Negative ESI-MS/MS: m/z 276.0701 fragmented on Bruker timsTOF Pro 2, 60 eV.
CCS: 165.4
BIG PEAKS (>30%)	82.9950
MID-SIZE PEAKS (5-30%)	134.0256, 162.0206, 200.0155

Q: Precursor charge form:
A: [M-H]-
Q: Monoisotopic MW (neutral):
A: 277.0773
Q: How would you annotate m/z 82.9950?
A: C4H3S-
Q: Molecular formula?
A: C14H15NO3S
Q: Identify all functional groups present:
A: amide; methoxy; benzene ring; thiophene
Q: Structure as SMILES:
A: COc1cc(C)c(NC(=O)c2cccs2)cc1OC
